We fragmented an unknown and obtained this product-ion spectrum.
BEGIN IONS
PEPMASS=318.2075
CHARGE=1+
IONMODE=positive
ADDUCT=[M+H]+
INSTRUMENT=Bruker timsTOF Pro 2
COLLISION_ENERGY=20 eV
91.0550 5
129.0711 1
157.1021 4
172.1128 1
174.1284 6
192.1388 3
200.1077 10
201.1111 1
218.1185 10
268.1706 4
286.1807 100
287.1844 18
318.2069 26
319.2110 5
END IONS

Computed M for [M+H]+: 318.2075 - 1.0073 = 317.2002
Considering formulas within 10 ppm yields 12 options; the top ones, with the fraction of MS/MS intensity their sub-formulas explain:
C19H27NO3 +3.6 ppm, 82%
C9H25F2N7O3 +4.8 ppm, 74%
C14H28ClN5O +6.3 ppm, 65%
C13H28N5O2P +6.8 ppm, 64%
C12H24FN7O2 +8.4 ppm, 76%
Result: C19H27NO3 explains the most MS/MS signal at +3.6 ppm, RDBE 7.
Assigned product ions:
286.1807 C18H24NO2+, loss of methanol (CH4O)
218.1185 C13H16NO2+, loss of C6H12O
200.1077 C13H14NO+, loss of C6H14O2
174.1284 C12H16N+, loss of C7H12O3
91.0550 C7H7+, loss of C12H21NO3
This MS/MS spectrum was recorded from COC1(CC(=O)N2CCCC(CO)(c3ccccc3)C2)CCC1, which has the formula C19H27NO3.
